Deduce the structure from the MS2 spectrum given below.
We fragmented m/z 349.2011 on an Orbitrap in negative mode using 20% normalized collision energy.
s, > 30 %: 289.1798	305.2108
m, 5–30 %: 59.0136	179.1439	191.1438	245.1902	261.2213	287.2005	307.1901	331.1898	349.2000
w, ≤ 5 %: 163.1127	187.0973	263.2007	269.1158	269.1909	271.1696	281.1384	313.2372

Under [M-H]-, neutral M equals 349.2011 + 1.0073 = 350.2084 Da.
Q: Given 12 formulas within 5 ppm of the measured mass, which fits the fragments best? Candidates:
C14H31N4O4P +0.2 ppm, 98%
C18H32F2O2S -2.1 ppm, 92%
C20H30O5 -2.7 ppm, 99%
C13H30N6O3S -4.7 ppm, 91%
Equal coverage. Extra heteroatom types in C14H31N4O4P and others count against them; C20H30O5 stands (-2.7 ppm, RDBE 6).
Top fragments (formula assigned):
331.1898 C20H27O4-, loss of water (H2O)
307.1901 C18H27O4-, loss of ketene (C2H2O)
305.2108 C19H29O3-, loss of carbon dioxide (CO2)
289.1798 C18H25O3-, loss of acetic acid (C2H4O2)
191.1438 C13H19O-, loss of C7H10O4
On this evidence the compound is 2-Cyclopentene-1-octanoic acid, 1-(acetyloxy)-4-oxo-5-[(2Z)-2-penten-1-yl]- (C20H30O5), SMILES CCC=CCC1C(=O)C=CC1(CCCCCCCC(=O)O)OC(C)=O.
Note: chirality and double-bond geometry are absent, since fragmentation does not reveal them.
